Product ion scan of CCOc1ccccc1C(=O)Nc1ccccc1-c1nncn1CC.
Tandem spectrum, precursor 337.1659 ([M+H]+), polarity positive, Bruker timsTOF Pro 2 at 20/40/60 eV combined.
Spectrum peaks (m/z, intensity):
> 30 %: 121.0289 [C7H5O2+]	121.0656 [C8H9O+]	149.0609 [C9H9O2+]	337.1664 [C19H21N4O2+]
5–30 %: 93.0341 [C6H5O+]	103.0550 [C8H7+]	131.0499 [C9H7O+]
≤ 5 %: 77.0394 [C6H5+]	91.0549 [C7H7+]	93.0705 [C7H9+]	319.1563 [C19H19N4O+]
CCS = 179.3
